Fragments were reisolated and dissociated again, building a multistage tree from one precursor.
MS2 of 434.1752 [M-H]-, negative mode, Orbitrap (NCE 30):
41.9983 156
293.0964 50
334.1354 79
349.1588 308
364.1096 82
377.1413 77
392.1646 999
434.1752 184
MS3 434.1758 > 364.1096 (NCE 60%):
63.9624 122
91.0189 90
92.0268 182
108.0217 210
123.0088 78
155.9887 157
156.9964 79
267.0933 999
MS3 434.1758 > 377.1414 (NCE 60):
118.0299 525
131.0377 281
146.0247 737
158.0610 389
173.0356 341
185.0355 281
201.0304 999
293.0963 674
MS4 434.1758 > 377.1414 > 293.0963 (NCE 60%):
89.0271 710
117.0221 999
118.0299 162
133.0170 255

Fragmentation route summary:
C21H28N3O5S- -(C4H8N)-> C17H20N2O5S-
{"formula": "C21H29N3O5S", "smiles": "CCc1noc(NC(C)=O)c1-c1ccc(OC)c(S(=O)(=O)NC2CCCCCC2)c1", "name": "N-{4-[3-(CYCLOHEPTYLSULFAMOYL)-4-METHOXYPHENYL]-3-ETHYL-1,2-OXAZOL-5-YL}ACETAMIDE"}
